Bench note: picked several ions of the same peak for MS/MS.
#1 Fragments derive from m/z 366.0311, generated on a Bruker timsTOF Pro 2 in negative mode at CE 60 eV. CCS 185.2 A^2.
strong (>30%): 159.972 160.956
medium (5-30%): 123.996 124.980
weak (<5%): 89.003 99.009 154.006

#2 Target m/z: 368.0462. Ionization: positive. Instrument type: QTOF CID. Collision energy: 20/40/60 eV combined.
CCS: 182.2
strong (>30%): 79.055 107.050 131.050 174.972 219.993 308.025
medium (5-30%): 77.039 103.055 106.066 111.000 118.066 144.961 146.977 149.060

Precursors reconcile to 367.0384 from 366.0311 as [M-H]-, 367.0389 from 368.0462 as [M+H]+.
{"formula": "C17H15Cl2NO4", "fragments": "from the [M-H]- precursor, 160.956 C6H3Cl2O-; 124.980 C6H2ClO-", "smiles": "O=C(O)CC(NC(=O)COc1ccc(Cl)cc1Cl)c1ccccc1"}
